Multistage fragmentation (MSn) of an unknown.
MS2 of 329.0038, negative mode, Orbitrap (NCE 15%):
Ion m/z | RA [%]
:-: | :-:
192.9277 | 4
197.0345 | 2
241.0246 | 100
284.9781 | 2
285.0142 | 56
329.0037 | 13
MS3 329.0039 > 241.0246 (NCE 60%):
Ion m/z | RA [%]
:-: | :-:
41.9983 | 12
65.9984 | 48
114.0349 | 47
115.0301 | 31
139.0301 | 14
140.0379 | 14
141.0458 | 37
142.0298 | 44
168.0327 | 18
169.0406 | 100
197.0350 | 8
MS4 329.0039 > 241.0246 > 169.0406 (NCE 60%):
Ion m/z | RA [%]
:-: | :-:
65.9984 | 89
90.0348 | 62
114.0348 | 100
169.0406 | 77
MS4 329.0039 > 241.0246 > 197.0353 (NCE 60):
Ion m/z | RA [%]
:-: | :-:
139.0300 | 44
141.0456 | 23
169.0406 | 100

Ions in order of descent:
C14H5N2O8- -(C2O4)-> C12H5N2O4- -(CO2)-> C11H5N2O2-
1. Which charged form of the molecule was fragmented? [M-H]-
2. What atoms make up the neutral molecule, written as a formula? C14H6N2O8
3. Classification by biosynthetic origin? Alkaloids; Nicotinic acid alkaloids; Pyridine alkaloids
4. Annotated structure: O=C(O)c1cc(C(=O)O)c2c(n1)C(=O)C(=O)c1cc(C(=O)O)[nH]c1-2
5. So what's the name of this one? pyrroloquinoline quinone
6. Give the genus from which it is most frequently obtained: Theonella
